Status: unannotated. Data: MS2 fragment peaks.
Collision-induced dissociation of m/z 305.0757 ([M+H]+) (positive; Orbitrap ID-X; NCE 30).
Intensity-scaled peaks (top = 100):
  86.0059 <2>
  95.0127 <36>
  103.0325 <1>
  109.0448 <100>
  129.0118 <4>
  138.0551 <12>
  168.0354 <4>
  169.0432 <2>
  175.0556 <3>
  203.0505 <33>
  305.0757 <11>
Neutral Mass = 304.0682
Precursor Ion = C15H14FN2O2S+
Fragments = 168.0354 C7H8N2OS+, 138.0551 C7H8NO2+, 129.0118 C4H5N2OS+, 109.0448 C7H6F+, 95.0127 C5H3O2+
Diagnostic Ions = 109.0448 = fluorobenzyl
Formula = C15H13FN2O2S
Rdbe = 10
Groups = amide; thioether; benzene ring; furan; aryl fluoride
Smiles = C(=O)(c1ccco1)N1CCN=C1SCc1cccc(F)c1
